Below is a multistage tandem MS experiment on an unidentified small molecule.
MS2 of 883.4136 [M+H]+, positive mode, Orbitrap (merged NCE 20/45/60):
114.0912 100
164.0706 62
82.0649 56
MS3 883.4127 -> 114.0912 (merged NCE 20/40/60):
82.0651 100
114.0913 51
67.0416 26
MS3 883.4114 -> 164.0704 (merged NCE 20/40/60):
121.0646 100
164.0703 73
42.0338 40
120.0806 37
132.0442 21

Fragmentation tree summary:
C49H55N8O8+ -(C43H43N7O7)-> C6H12NO+
C49H55N8O8+ -(C40H45N7O6)-> C9H10NO2+
- Formula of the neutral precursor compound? C49H54N8O8
- Which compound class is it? Naphthopyrans
- Assigned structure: COCC1CC(c2ncc(-c3ccc4c(c3)COc3cc5c(ccc6[nH]c(C7CCC(C)N7C(=O)C(NC(=O)OC)C(C)C)nc65)cc3-4)[nH]2)N(C(=O)C(NC(=O)OC)c2ccccc2)C1
- Identify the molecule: Velpatasvir
